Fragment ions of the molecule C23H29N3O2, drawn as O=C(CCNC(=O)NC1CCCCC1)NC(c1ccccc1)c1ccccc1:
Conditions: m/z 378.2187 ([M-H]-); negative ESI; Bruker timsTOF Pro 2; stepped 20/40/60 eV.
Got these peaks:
# faint
208.0760 [C14H10NO-]	378.2168 [C23H28N3O2-]
# moderate
102.0359 [C7H4N-]	224.1088 [C15H14NO-]	236.1088 [C16H14NO-]
# intense
253.1354 [C16H17N2O-]
Collision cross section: 199.0
